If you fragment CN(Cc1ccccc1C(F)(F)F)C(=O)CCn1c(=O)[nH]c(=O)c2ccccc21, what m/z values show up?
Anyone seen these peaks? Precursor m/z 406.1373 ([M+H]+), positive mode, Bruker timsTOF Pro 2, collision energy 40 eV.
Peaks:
132.0450 95
150.0720 18
159.0420 23
163.0510 37
175.0509 100
189.0665 6
190.0833 11
217.0613 30
CCS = 186.0
